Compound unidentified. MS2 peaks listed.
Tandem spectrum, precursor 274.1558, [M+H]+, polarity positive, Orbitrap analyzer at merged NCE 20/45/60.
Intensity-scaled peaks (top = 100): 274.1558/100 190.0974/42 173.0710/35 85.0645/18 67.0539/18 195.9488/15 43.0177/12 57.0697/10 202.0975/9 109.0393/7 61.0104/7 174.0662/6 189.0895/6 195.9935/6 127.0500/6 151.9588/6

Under [M+H]+, neutral M equals 274.1558 - 1.0073 = 273.1485 Da.
Candidates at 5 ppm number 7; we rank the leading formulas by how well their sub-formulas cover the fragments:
C15H19N3O2 +2.9 ppm, 83%
C12H20FN3O3 -1.3 ppm, 35%
C7H21ClFN7O +1.9 ppm, 30%
C15H19N3O2 accounts for the largest share of fragment intensity and is selected (+2.9 ppm, RDBE 8).
Working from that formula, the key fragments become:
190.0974 C10H12N3O+, loss of C5H8O
173.0710 C10H9N2O+, loss of C5H11NO
85.0645 C5H9O+, loss of C10H11N3O
67.0539 C5H7+, loss of C10H13N3O2
43.0177 C2H3O+, loss of C13H17N3O
These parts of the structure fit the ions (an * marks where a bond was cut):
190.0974 *Nc1nc2ccc(OC)cc2nc1C
173.0710 *c1nc2ccc(OC)cc2nc1C
85.0645 *CC1CCCO1
Formula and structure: C15H19N3O2; COc1ccc2nc(NCC3CCCO3)c(C)nc2c1
